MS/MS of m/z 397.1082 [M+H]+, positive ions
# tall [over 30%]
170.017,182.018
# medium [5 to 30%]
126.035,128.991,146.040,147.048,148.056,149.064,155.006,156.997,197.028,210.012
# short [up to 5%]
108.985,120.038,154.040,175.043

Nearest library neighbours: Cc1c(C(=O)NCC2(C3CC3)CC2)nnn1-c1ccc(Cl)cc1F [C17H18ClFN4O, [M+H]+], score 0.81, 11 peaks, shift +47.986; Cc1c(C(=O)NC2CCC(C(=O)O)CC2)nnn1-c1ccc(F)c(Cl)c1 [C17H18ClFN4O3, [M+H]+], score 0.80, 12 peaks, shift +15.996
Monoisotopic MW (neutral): 396.1001
What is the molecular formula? C17H18ClFN4O4
Major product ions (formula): 154.040 C9H4N3+, 128.991 C6H3ClF+, 108.985 C6H2Cl+
Identify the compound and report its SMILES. Cc1c(C(=O)N(CC(=O)O)C2CCOCC2)nnn1-c1ccc(F)c(Cl)c1
What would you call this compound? 2-{1-[1-(3-chloro-4-fluorophenyl)-5-methyl-1H-1,2,3-triazol-4-yl]-N-(oxan-4-yl)formamido}acetic acid
MS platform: Bruker timsTOF Pro 2
Collision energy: 60 eV
CCS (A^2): 193.5
